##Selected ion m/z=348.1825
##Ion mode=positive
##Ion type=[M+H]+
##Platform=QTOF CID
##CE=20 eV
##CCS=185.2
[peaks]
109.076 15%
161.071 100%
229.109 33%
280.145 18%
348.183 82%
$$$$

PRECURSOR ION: C20H22N5O+
FRAGMENTS: 280.145 C17H18N3O+, 229.109 C12H13N4O+, 161.071 C9H9N2O+, 109.076 C6H9N2+
FORMULA: C20H21N5O
NAME: 3-(2,3-dihydro-1H-indole-1-carbonyl)-N-[3-(1H-pyrazol-1-yl)propyl]pyridin-2-amine
SMILES: c1(C(=O)N2CCc3ccccc32)cccnc1NCCCn1cccn1
